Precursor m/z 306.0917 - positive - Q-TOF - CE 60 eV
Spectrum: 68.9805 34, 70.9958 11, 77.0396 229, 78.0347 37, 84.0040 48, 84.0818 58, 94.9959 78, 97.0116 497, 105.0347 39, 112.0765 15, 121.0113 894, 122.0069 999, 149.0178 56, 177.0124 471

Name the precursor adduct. [M+H]+
Suggest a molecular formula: C14H15N3O3S
Annotated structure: O=C(O)C1CCCN(C(=O)c2cc(-c3cccs3)[nH]n2)C1
